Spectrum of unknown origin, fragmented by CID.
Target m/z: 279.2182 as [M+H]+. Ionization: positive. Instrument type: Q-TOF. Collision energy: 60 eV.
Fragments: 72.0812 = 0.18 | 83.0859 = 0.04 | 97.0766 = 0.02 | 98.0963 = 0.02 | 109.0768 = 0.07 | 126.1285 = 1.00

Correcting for [M+H]+, the parent compound comes out at 279.2182 - 1.0073 = 278.2109 Da.
Entry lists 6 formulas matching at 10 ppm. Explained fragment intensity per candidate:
C15H26N4O +0.9 ppm, 100%
C12H27FN4O2 -3.2 ppm, 99%
C13H31N2O2P -5.0 ppm, 94%
C14H31ClN2O -5.6 ppm, 13%
C8H23FN10 +6.5 ppm, 95%
The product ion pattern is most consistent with C15H26N4O (mass error +0.9 ppm, RDBE 5).
Diagnostic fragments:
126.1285 C8H16N+, loss of C7H11N3O
109.0768 C6H9N2+, loss of C9H18N2O
83.0859 C6H11+, loss of C9H16N4O
72.0812 C4H10N+, loss of C11H17N3O
Cleaved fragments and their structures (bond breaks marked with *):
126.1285 *C(C)N1CCCCCC1
109.0768 *CCc1nccn1C
83.0859 *CCCCCC*
The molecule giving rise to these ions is CC(C(=O)NCCc1nccn1C)N1CCCCCC1 (C15H26N4O).
